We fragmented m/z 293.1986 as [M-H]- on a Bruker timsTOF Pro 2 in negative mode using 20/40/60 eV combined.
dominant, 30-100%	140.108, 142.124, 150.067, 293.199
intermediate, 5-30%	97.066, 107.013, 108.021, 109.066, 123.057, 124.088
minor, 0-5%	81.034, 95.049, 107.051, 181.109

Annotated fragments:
150.067 C7H8N3O-, 142.124 C8H16NO-, 140.108 C8H14NO-, 108.021 C4H2N3O-, 97.066 C6H9O-
Loss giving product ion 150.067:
C8H17NO
Which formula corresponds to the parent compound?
C15H26N4O2
rdbe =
5
Key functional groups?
alcohol, urea, pyrazole
What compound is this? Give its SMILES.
CCCn1cc(NC(=O)N(C)CC2CCCCC2O)cn1
